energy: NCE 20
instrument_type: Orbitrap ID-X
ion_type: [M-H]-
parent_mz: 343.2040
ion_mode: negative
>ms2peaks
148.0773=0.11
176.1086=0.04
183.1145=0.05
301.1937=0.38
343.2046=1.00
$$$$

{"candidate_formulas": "C15H31F3N2OS (+1.0 ppm), C11H30FN6O3P (+3.4 ppm), C20H28N2O3 (+3.7 ppm), C10H26F2N8O3 (+4.9 ppm); 14 CHNOPSFCl formulas within 5 ppm", "formula": "C20H28N2O3", "smiles": "c12cccc(CC)c1OCCC2NC(=O)C1(NC(C)=O)CCCCC1"}
